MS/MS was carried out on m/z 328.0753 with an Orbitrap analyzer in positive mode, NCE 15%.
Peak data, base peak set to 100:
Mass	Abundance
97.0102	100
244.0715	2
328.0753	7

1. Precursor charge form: [M+H]+
2. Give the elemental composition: C16H13N3O3S
3. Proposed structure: O=C(NCc1ccsc1)c1cc(-c2ccc3c(c2)OCO3)n[nH]1
